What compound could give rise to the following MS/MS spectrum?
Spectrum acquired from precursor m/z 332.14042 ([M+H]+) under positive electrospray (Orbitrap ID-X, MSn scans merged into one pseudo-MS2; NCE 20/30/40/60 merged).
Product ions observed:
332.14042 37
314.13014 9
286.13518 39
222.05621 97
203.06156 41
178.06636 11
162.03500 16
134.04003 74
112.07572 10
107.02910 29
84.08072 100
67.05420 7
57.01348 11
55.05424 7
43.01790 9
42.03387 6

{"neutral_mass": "331.1332", "precursor_ion": "C17H19FN3O3+", "fragments": "286.13518 C16H17FN3O+; 203.06156 C11H8FN2O+; 162.03500 C9H5FNO+; 134.04003 C8H5FN+; 84.08072 C5H10N+", "diagnostic_ions": "84.08072 = tetrahydropyridinium (piperidine type)", "formula": "C17H18FN3O3", "rdbe": "10", "groups": "amide; lactam; benzene ring; aryl fluoride", "smiles": "Cc1oc(-c2ccccc2F)nc1C(=O)NC1C(=O)NCCC1C"}
